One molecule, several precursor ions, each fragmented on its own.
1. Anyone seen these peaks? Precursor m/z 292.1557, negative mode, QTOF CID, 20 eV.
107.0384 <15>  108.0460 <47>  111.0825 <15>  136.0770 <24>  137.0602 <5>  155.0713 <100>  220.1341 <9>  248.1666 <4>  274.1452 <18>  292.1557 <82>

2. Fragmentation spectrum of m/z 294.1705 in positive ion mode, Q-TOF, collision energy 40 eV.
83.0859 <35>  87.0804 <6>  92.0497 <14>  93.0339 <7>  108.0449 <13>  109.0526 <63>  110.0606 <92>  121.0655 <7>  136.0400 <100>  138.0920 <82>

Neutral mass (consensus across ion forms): 293.1630 from 292.1557 as [M-H]-; 293.1632 from 294.1705 as [M+H]+
Molecular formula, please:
C16H23NO4
What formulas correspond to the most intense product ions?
from the [M+H]+ precursor, 138.0920 C8H12NO+; 136.0400 C7H6NO2+; 110.0606 C6H8NO+; 109.0526 C6H7NO+; 83.0859 C6H11+
2D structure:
CCOc1ccccc1NC(=O)CC(CC)(CC)C(=O)O
